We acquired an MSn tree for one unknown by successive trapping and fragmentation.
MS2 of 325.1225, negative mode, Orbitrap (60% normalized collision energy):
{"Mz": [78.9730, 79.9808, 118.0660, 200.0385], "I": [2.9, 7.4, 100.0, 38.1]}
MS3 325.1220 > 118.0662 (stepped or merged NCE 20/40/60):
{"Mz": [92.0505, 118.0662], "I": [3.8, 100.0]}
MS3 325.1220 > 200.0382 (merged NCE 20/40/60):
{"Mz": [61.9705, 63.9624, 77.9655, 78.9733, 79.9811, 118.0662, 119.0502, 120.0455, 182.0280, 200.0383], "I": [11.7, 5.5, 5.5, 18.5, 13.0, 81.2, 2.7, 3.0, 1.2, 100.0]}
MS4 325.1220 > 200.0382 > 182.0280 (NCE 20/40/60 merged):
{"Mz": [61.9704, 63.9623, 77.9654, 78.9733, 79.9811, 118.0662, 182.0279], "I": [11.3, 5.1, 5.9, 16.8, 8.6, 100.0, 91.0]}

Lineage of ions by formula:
C15H21N2O4S- -(C7H11NO)-> C8H10NO3S- -(H2O)-> C8H8NO2S-
ADDUCT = [M-H]-
FORMULA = C15H22N2O4S
SMILES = c1cc(S(=O)(=O)NC(=O)NC2CCCCC2)ccc1C(C)O
NAME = Hydroxyhexamide
